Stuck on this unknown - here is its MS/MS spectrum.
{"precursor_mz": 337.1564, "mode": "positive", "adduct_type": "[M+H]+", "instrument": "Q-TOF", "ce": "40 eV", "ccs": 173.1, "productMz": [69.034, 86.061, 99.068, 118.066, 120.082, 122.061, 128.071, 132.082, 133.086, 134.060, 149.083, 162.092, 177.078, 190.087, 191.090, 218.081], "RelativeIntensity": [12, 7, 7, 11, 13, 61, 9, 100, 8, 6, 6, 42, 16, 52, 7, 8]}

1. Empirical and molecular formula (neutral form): C17H21FN2O4
2. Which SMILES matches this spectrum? O=C(COc1cccc(N2CCCC2=O)c1)N1CCOC(CF)C1
3. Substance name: 1-(3-{2-[2-(fluoromethyl)morpholin-4-yl]-2-oxoethoxy}phenyl)pyrrolidin-2-one
